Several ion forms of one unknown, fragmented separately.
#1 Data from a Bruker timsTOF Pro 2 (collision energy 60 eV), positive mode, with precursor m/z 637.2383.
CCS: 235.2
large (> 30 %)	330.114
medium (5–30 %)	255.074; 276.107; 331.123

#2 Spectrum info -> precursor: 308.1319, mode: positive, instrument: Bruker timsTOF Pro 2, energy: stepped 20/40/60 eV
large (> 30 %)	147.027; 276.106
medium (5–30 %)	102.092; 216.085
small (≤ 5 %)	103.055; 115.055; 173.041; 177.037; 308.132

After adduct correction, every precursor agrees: 307.1245 from 637.2383 as [2M+Na]+; 307.1246 from 308.1319 as [M+H]+.
formula: C16H21NO3S
fragments: from the [M+H]+ precursor, 276.106 C15H18NO2S+; 216.085 C13H14NS+; 147.027 C9H7S+; 102.092 C5H12NO+
smiles: CCN(CC(OC)OC)C(=O)Cc1csc2ccccc12
